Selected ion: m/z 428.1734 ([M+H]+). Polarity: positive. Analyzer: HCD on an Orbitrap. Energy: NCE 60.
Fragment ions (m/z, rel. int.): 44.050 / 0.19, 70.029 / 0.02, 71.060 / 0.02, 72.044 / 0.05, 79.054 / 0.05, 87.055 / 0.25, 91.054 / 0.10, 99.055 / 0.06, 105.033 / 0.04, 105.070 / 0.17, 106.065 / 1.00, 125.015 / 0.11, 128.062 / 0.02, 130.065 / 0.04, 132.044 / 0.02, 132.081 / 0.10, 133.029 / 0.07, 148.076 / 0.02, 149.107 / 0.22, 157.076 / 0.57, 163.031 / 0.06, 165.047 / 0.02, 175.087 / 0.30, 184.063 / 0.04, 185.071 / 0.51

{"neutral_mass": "427.1663", "precursor_ion": "C23H27ClN3O3+", "fragments": "185.071 C11H9N2O+, 175.087 C10H11N2O+, 157.076 C10H9N2+, 149.107 C9H13N2+, 125.015 C7H6Cl+, 106.065 C7H8N+, 87.055 C3H7N2O+, 44.050 C2H6N+", "diagnostic_ions": "125.015 = chlorobenzyl, 91.054 = benzyl/tropylium", "formula": "C23H26ClN3O3", "rdbe": "12", "groups": "lactam; urea; benzene ring; piperazine; aryl chloride", "smiles": "O=C1NCCN(C(=O)NCC2(c3cccc(Cl)c3)CCOCC2)C1c1ccccc1"}
